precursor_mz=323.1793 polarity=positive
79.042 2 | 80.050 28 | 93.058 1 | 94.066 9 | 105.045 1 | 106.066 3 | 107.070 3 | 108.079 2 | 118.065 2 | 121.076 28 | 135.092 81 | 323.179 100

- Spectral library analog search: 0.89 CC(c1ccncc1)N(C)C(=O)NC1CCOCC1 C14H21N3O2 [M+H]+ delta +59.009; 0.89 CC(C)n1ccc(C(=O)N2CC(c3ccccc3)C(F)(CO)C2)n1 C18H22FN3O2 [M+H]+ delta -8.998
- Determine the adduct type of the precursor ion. [M+H]+
- Formulas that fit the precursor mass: C17H26N2O2S (+1.6 ppm), C15H28FO4P (+3.4 ppm), C12H24F2N6S (-9.6 ppm); 29 CHNOPSFCl formulas within 10 ppm
- Give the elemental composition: C17H26N2O2S
- Major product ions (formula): 135.092 C8H11N2+, 121.076 C7H9N2+, 94.066 C6H8N+, 80.050 C5H6N+
- Annotation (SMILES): C1(CS(=O)(=O)N(C)C(C)c2ccncc2)CC2CCCCC21
- Instrument: Bruker timsTOF Pro 2
- Energy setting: 20/40/60 eV combined
- CCS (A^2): 186.4
